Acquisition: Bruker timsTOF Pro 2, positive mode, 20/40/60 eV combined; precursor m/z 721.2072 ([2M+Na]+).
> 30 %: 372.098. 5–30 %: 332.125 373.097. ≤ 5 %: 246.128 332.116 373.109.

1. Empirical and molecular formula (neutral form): C16H19N3O4S
